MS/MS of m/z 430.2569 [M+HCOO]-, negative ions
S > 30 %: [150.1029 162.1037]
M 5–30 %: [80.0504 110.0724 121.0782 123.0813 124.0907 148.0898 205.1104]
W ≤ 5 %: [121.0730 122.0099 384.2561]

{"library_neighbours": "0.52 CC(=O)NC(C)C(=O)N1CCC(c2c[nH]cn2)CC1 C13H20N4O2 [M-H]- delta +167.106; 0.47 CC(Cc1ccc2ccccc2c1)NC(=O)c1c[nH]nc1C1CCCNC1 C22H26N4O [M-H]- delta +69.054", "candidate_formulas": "C20H31N7O (-0.8 ppm), C22H40ClNS (+4.4 ppm), C17H34F3N3O3 (+9.0 ppm); 29 CHNOPSFCl formulas within 10 ppm", "formula": "C20H31N7O", "fragments": "162.1037 C9H12N3-, 150.1029 C8H12N3-, 121.0782 C7H9N2-", "groups": "urea; piperidine; pyrazole", "smiles": "CCn1nccc1C1CCN(C(=O)NC2CCc3nnc(C(C)C)n3C2)CC1", "instrument": "Bruker timsTOF Pro 2", "collision_energy": "60 eV", "ccs": "214.8"}
